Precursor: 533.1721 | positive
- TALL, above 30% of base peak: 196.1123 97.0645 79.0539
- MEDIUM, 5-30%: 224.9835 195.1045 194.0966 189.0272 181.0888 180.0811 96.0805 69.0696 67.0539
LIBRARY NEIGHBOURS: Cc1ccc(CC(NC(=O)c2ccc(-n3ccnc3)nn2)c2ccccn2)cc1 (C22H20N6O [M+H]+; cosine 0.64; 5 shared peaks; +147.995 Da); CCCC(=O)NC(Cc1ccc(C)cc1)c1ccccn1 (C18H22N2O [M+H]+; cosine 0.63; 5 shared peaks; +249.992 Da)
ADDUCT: [M+H]+
FORMULA: C27H27F3N2O4S
FRAGMENTS: 196.1123 C14H14N+; 97.0645 C6H9O+; 79.0539 C6H7+
SMILES: O=S(=O)(NC1CCCC(N2c3ccccc3CCc3ccccc32)C1O)c1ccc(OC(F)(F)F)cc1
NAME: SMAP-2
INSTRUMENT: Orbitrap ID-X
COLLISION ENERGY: NCE 60%
